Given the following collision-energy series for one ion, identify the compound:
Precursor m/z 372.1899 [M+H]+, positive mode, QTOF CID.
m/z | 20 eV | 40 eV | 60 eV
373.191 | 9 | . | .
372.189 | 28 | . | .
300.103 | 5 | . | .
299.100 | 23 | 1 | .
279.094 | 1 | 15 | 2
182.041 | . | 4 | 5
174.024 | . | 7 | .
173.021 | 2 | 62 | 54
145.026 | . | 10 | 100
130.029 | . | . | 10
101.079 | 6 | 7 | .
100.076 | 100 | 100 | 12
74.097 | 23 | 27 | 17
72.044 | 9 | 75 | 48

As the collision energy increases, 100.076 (C5H10NO+) gives way to 145.026 (C7H4F3+) as the dominant ion.
1. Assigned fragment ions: 299.100 C14H14F3N2O2+; 279.094 C14H13F2N2O2+; 173.021 C8H4F3O+; 145.026 C7H4F3+; 100.076 C5H10NO+; 74.097 C4H12N+; 72.044 C3H6NO+
2. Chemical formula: C18H24F3N3O2
3. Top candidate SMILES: C(C)N(CC)C(=O)NC1CCN(C(=O)c2ccccc2C(F)(F)F)CC1
